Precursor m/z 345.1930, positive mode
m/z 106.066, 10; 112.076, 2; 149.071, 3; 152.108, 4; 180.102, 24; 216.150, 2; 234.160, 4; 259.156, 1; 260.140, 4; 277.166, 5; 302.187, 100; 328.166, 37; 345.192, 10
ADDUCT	[M+H]+
CANDIDATE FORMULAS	C18H24N4O3 (+2.6 ppm), C14H30ClFN2O4 (-6.1 ppm), C13H30F2N4S2 (-6.6 ppm), C15H30F2O4S (+7.1 ppm); 42 CHNOPSFCl formulas within 10 ppm
FORMULA	C18H24N4O3
FRAGMENTS	328.166 C18H22N3O3+; 302.187 C17H24N3O2+; 277.166 C14H21N4O2+; 180.102 C10H14NO2+; 106.066 C7H8N+
NEUTRAL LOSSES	H3N (ammonia) to 328.166; CHNO (isocyanic acid) to 302.187
SMILES	NC(=O)Nc1cccc(CNC(=O)C2CCCN(C(=O)C3CC3)C2)c1
INSTRUMENT	Bruker timsTOF Pro 2
COLLISION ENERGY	20 eV
CCS	176.1
